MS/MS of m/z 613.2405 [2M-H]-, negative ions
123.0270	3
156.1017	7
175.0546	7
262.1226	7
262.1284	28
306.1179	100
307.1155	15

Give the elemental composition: C16H21NO3S
Note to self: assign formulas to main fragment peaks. 306.1179 C16H20NO3S-; 156.1017 C8H14NO2-
Proposed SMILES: O=C(O)CCC1CCN(C(=O)C2CC2c2ccsc2)CC1
Instrument: Bruker timsTOF Pro 2
Which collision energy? 60 eV
CCS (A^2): 242.9
